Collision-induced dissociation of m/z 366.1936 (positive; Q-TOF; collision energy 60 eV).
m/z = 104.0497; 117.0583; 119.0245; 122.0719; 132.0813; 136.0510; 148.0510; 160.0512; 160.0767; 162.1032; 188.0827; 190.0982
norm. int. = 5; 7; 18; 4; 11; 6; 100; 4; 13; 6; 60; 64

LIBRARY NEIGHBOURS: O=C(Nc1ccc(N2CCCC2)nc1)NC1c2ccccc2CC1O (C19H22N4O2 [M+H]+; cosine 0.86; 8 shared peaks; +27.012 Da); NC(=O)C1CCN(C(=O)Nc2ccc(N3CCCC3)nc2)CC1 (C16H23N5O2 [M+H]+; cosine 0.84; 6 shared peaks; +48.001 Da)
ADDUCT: [M+H]+
CANDIDATE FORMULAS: C20H23N5O2 (+3.1 ppm), C15H23F4N5O (+6.7 ppm), C12H22F3N9O (-9.9 ppm); 40 CHNOPSFCl formulas within 10 ppm
FORMULA: C20H23N5O2
SMILES: O=C(Nc1ccc(N2CCCC2)nc1)NC1CC(=O)N(c2ccccc2)C1
